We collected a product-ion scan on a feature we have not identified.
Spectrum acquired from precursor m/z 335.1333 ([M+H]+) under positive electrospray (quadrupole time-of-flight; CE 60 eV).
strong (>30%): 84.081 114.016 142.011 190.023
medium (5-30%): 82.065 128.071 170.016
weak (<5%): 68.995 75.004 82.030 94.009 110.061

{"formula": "C13H17F3N4O3", "smiles": "c1cc(NC(=O)N2CCCC(OCCO)C2)nnc1C(F)(F)F"}
